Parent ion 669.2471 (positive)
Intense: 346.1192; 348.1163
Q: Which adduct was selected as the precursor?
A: [2M+Na]+
Q: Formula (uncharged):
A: C17H22ClNO3
Q: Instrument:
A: Bruker timsTOF Pro 2
Q: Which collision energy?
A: 20 eV
Q: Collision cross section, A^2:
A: 253.6
